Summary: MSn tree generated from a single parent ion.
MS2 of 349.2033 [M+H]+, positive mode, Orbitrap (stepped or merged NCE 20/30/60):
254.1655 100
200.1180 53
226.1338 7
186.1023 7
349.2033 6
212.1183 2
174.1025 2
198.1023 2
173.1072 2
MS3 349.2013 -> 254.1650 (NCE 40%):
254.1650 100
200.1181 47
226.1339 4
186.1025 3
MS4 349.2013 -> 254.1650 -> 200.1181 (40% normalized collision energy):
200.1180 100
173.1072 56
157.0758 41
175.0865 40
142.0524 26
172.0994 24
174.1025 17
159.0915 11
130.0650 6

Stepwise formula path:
C21H25N4O+ -(C5H5NO)-> C16H20N3+ -(C4H6)-> C12H14N3+
Proposed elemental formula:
C21H24N4O
SMILES:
c1cc(OCC2CCCN(c3ccc4c(C)cc(C)nc4n3)C2)ccn1
Molecule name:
2,4-dimethyl-7-{3-[(pyridin-4-yloxy)methyl]piperidin-1-yl}-1,8-naphthyridine
